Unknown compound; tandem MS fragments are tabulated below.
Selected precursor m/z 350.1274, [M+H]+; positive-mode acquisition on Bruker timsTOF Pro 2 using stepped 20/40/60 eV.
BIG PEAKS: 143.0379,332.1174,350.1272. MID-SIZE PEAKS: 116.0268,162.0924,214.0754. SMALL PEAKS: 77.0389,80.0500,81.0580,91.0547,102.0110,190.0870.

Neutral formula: C17H20ClN3O3
Give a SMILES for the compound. Cc1nn(CC(=O)N2CCOc3ccccc3C2CO)c(C)c1Cl
